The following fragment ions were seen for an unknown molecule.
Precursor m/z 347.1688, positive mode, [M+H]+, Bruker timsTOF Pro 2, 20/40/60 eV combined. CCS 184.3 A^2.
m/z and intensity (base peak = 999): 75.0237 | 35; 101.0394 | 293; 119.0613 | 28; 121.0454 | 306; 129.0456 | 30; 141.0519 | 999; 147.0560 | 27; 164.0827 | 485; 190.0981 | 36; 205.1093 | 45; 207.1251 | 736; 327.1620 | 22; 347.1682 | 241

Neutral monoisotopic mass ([M+H]+): 347.1688 - 1.0073 = 346.1615 Da
55 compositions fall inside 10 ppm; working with C18H20F2N4O (+2.9 ppm; RDBE 10).
Main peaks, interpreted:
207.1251 C10H15N4O+, loss of C8H6F2
205.1093 C10H13N4O+, loss of C8H8F2
190.0981 C10H12N3O+, loss of C8H9F2N
164.0827 C8H10N3O+, loss of C10H11F2N
141.0519 C8H7F2+, loss of C10H14N4O
Here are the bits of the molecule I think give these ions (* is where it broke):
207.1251 *N1CCN(c2cc(C(N)=O)ccn2)CC1
205.1093 *N1CCN(c2cc(C(N)=O)ccn2)CC1
141.0519 *C(C)c1ccc(F)cc1F
Structure: c1cc(F)cc(F)c1C(C)N1CCN(c2cc(C(N)=O)ccn2)CC1 (C18H20F2N4O).
